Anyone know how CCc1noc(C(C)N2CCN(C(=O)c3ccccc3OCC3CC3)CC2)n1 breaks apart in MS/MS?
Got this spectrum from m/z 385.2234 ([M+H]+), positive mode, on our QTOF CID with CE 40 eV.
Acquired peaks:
major (above 30% of base peak) at m/z 113.1076 [C6H13N2+],121.0286 [C7H5O2+],233.1290 [C13H17N2O2+].
moderate (5-30%) at m/z 91.0545 [C7H7+],133.0285 [C8H5O2+],147.0808 [C10H11O+],175.0754 [C11H11O2+].
minor (below 5%) at m/z 167.1547.
Ion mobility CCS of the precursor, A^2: 195.3
